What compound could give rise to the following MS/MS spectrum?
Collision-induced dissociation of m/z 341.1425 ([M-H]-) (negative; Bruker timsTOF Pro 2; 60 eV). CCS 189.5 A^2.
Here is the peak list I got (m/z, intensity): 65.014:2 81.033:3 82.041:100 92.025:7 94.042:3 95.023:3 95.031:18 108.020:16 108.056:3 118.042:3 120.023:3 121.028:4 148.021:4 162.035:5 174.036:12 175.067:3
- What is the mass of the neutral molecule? 342.1492
- Best-matching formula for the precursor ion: C18H18FN4O2-
- Which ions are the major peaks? 108.020 C4H2N3O-; 95.031 C6H4F-; 82.041 C3H4N3-
- Can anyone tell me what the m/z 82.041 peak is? C3H4N3-
- Which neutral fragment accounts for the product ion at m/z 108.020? C14H16FNO
- Neutral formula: C18H19FN4O2
- Unsaturation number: 11
- Substructures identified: amide, benzene ring, pyrazole, aryl fluoride
- Structure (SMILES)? CCC(C)n1nccc1NC(=O)Cc1coc(-c2ccc(F)cc2)n1
